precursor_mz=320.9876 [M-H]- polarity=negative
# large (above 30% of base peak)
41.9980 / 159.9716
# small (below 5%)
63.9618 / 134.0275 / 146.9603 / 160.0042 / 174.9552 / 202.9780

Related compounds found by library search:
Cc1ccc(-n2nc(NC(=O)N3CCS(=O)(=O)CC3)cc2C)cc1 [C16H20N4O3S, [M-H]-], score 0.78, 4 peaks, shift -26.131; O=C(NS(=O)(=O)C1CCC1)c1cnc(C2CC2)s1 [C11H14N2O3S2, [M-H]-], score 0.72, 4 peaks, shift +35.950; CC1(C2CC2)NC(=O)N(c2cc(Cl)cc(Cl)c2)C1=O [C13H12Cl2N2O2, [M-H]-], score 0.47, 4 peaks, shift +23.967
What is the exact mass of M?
321.9946
Deduce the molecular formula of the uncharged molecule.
C11H12Cl2N2O3S
rdbe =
6
Structure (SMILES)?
O=S1(=O)CCC(NC(=O)Nc2ccc(Cl)c(Cl)c2)C1
Instrument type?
Orbitrap ID-X
Which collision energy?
NCE 30
